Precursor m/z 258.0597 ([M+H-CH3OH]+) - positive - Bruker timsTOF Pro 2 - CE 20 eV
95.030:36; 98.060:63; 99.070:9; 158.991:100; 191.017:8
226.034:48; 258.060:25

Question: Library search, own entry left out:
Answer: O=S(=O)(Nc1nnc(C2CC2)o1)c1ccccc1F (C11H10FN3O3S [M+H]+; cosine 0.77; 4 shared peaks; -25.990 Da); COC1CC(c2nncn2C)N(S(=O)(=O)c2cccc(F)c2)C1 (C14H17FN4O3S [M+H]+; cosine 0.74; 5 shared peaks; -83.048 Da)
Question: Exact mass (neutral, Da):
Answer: 289.0784
Question: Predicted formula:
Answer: C12H16FNO4S
Question: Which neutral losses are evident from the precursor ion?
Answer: CH4O (methanol) to 226.034
Question: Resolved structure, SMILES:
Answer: COC1CN(S(=O)(=O)c2ccccc2F)CC1OC
Question: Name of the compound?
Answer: 1-(2-fluorobenzenesulfonyl)-3,4-dimethoxypyrrolidine
